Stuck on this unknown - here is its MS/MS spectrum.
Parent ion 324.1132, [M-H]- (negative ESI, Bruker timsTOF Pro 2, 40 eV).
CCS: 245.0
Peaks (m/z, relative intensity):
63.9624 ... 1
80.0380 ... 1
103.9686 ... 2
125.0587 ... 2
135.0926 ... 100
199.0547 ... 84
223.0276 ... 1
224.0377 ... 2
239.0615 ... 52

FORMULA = C13H19N5O3S
SMILES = CC(C)c1nc(NS(=O)(=O)c2cn3c(n2)CCCC3C)no1
